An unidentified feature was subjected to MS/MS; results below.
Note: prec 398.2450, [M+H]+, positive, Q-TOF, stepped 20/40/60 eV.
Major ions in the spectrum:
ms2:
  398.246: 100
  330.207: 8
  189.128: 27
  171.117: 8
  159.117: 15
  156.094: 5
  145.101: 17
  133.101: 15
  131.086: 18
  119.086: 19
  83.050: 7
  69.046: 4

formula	C23H31N3O3
smiles	Cc1ccc(C2(C(=O)NC3CC(Cn4ccnc4)CC3O)CCOCC2)cc1C
